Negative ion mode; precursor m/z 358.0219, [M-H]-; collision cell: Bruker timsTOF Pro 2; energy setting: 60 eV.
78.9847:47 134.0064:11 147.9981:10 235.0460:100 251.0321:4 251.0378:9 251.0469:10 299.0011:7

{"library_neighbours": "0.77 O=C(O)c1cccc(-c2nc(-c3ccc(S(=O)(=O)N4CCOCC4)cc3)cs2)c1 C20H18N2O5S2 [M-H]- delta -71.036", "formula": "C17H13NO4S2", "fragments": "78.9847 CH3O2S-", "smiles": "O=S(C)(=O)c1ccc(-c2csc(-c3cccc(C(=O)O)c3)n2)cc1", "name": "3-[4-(4-methanesulfonylphenyl)-1,3-thiazol-2-yl]benzoic acid"}
